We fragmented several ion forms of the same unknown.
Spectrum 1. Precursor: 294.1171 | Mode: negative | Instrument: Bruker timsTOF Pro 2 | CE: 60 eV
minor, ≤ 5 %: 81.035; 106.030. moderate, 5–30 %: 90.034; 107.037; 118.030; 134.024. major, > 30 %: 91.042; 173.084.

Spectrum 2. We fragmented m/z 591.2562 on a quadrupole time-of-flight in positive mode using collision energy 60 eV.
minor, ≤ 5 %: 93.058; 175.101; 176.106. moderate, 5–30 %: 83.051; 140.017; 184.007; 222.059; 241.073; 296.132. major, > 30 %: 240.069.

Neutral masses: 295.1244 from 294.1171 as [M-H]-, 295.1245 from 591.2562 as [2M+H]+.
Q: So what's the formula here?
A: C15H21NO3S
Q: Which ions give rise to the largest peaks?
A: from the [2M+H]+ precursor, 296.132 C15H22NO3S+, 240.069 C11H14NO3S+, 222.059 C11H12NO2S+, 184.007 C7H6NO3S+, 140.017 C6H6NOS+
Q: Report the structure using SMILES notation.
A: CC1CC1C(=O)Nc1ccc(S(=O)(=O)C(C)(C)C)cc1
